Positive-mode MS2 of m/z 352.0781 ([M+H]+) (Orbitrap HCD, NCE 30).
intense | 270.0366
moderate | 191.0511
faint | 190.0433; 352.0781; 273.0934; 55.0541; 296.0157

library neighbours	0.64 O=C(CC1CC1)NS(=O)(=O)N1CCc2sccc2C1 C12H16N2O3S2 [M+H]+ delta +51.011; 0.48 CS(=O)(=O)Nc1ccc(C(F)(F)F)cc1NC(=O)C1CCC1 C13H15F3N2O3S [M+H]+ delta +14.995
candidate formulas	C15H17N3O3S2 (-0.9 ppm), C9H16F3N3O6S (-1.0 ppm), C11H20ClF2NO5S (-3.0 ppm); 53 CHNOPSFCl formulas within 5 ppm
formula	C15H17N3O3S2
fragments	270.0366 C10H12N3O2S2+; 191.0511 C9H9N3S+; 190.0433 C9H8N3S+
smiles	C=CCCC(=O)Nc1nc(-c2ccc(NS(C)(=O)=O)cc2)cs1
